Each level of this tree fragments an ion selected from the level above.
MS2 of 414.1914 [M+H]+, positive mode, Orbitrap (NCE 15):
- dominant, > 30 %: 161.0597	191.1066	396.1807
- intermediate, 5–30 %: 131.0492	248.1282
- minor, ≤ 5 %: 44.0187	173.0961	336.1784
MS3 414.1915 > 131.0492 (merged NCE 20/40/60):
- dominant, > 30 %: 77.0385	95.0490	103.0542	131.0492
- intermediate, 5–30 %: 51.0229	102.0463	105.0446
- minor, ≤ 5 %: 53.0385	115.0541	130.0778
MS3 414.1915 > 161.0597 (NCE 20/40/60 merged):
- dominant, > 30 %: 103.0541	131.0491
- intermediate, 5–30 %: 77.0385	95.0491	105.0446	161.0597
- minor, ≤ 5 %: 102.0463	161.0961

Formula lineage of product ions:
C23H28NO6+ -(C14H21NO5)-> C9H7O+
C23H28NO6+ -(C13H19NO4)-> C10H9O2+
Question: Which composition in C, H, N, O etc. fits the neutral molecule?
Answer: C23H27NO6
Question: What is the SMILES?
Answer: COc1ccccc1C1(C(=O)NCCC(O)c2ccc3c(c2)OCO3)CCOCC1
